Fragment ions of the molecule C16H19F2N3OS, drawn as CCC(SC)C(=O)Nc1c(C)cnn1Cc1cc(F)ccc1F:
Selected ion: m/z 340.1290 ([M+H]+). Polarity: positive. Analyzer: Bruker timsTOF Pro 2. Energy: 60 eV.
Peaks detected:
| m/z | rel. int. |
|---|---|
| 77.039 | 2 |
| 96.056 | 3 |
| 98.072 | 6 |
| 101.020 | 11 |
| 107.029 | 8 |
| 124.051 | 4 |
| 127.036 | 100 |
